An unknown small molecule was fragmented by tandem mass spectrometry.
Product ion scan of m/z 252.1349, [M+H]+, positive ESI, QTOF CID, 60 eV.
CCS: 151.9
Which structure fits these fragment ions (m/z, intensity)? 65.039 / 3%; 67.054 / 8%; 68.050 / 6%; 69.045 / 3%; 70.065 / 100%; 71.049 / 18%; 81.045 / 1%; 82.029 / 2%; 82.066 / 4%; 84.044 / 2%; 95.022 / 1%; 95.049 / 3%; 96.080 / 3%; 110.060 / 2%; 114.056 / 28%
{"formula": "C12H17N3O3", "groups": "carboxylic acid, amide, pyrrolidine, imidazole", "name": "2-{1-[3-(1H-imidazol-1-yl)propanoyl]pyrrolidin-2-yl}acetic acid", "smiles": "O=C(O)CC1CCCN1C(=O)CCn1ccnc1"}
